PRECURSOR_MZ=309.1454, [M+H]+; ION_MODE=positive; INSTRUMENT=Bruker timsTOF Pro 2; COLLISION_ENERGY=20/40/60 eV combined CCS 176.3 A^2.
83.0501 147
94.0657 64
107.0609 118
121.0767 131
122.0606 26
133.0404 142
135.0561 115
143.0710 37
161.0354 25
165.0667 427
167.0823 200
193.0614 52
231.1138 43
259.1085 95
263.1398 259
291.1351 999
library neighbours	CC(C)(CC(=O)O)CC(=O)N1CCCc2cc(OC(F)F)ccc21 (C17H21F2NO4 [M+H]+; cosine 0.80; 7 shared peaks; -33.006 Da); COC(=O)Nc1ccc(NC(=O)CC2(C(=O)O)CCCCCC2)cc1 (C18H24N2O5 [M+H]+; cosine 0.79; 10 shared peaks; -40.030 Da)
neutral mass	308.1372
formula	C15H20N2O5
precursor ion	C15H21N2O5+
fragments	291.1351 C15H19N2O4+; 263.1398 C14H19N2O3+; 167.0823 C8H11N2O2+; 165.0667 C8H9N2O2+; 83.0501 C5H7O+
neutral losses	H2O (water) to 291.1351, CH2O2 (formic acid (or H2O + CO)) to 263.1398
smiles	COC(=O)Nc1ccc(NC(=O)CC(C)(C)CC(=O)O)cc1
